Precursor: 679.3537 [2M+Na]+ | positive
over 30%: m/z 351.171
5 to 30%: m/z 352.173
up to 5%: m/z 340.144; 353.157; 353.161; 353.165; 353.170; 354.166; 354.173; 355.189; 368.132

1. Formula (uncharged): C16H28N2O3S
2. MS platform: Bruker timsTOF Pro 2
3. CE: 60 eV
4. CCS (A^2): 259.6
